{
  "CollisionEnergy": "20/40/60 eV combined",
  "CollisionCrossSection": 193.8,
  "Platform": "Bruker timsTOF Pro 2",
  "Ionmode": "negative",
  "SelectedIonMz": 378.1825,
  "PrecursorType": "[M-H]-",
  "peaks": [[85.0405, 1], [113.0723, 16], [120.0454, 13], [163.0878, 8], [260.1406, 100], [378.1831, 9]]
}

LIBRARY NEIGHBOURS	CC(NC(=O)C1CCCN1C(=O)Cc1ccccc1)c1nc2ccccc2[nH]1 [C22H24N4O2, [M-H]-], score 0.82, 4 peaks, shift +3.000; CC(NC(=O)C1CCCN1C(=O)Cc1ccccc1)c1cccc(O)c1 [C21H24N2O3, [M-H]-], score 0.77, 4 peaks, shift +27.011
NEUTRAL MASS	379.1896
FORMULA	C22H25N3O3
SMILES	O=C(NCCNC(=O)C1CCCN1C(=O)Cc1ccccc1)c1ccccc1
